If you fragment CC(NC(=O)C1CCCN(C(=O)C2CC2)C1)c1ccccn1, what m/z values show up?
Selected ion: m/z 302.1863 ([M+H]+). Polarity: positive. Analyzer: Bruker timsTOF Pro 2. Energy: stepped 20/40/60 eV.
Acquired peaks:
84.0811,53  106.0656,51  112.0762,34
123.0919,12  152.1074,16  180.1025,24
284.1761,12  302.1870,100
